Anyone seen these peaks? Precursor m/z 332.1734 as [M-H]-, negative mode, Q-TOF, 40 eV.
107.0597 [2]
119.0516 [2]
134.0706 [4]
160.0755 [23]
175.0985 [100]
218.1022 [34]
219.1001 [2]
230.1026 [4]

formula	C16H23N5O3
fragments	230.1026 C11H12N5O-, 175.0985 C9H11N4-
smiles	Cc1nn(C)c(C)c1-c1cc(C(=O)NCCC(=O)OC(C)C)[nH]n1
